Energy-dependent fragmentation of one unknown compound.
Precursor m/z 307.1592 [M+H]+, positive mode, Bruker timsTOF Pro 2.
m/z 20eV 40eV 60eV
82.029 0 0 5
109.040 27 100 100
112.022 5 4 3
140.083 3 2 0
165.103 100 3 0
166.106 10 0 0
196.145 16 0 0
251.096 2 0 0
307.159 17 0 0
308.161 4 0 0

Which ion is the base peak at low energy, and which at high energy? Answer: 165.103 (C9H13N2O+) and 109.040 (C5H5N2O+), respectively.
fragments: 196.145 C10H18N3O+, 165.103 C9H13N2O+, 109.040 C5H5N2O+
formula: C15H22N4OS
smiles: Cc1nn(C(C)(C)C)cc1C(=O)N(C)CCc1nccs1
